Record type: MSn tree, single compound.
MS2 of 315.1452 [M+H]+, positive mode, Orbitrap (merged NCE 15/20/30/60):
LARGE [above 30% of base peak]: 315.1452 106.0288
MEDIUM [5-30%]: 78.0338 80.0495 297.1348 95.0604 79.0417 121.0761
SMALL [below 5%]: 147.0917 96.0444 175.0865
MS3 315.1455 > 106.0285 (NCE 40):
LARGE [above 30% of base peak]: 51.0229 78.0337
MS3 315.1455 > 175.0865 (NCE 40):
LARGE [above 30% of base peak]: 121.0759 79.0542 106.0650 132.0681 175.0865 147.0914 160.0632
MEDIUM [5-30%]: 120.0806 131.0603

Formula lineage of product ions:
C16H19N4O3+ -(C10H15N3O2)-> C6H4NO+
C16H19N4O3+ -(C6H8N2O2)-> C10H11N2O+
FORMULA	C16H18N4O3
SMILES	Cn1cc(C2CC(C(=O)O)CN(C(=O)c3ccncc3)C2)cn1
